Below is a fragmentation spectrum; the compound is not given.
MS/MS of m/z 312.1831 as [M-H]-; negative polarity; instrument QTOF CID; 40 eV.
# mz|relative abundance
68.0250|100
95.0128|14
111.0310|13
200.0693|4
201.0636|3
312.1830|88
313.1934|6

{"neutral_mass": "313.1903", "precursor_ion": "C17H22N5O-", "fragments": "111.0310 C3H3N4O-; 95.0128 C3HN3O-; 68.0250 C2H2N3-", "formula": "C17H23N5O", "rdbe": "9", "groups": "amide; tertiary amine; benzene ring", "smiles": "O=C(NCc1ccccc1CN1CCCCCC1)c1c[nH]nn1"}
